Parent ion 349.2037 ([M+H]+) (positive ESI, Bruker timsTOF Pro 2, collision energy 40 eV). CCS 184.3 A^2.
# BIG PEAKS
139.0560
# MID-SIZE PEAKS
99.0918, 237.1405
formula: C18H25FN4O2
smiles: COc1ccc(CN2CCN(Cc3nnc(C(C)C)o3)CC2)cc1F
